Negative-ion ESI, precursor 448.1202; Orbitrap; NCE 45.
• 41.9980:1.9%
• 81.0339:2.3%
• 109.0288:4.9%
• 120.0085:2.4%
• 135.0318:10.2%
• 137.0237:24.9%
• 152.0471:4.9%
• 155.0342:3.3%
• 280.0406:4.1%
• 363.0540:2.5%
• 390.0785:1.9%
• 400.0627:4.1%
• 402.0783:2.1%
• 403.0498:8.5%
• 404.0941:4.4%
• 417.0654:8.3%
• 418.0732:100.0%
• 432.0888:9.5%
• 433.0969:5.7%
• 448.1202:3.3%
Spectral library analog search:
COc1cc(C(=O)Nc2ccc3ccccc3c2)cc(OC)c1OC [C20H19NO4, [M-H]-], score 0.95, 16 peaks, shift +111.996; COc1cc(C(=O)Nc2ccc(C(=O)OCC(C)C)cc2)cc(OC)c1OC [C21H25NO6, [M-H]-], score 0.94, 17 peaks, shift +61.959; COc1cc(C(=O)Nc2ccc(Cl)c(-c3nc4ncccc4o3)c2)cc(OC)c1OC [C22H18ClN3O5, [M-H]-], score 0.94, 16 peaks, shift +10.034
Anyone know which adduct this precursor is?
[M-H]-
So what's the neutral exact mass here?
449.1275
Neutral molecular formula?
C25H20FNO6
Elemental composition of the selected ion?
C25H19FNO6-
Main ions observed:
432.0888 C24H15FNO6-, 418.0732 C23H13FNO6-, 417.0654 C23H12FNO6-
Inferred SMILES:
COc1cc(C(=O)Nc2ccc3oc(-c4ccccc4F)cc(=O)c3c2)cc(OC)c1OC
